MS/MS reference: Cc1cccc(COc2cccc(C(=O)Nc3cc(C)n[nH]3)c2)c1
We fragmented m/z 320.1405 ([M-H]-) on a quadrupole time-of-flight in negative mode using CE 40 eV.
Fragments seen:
strong (>30%): 122.036 [C5H4N3O-] 214.062 [C11H8N3O2-]
medium (5-30%): 92.027 [C4H2N3-] 199.039 [C10H5N3O2-]
weak (<5%): 172.061 186.067 [C10H8N3O-] 187.075
Collision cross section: 188.5
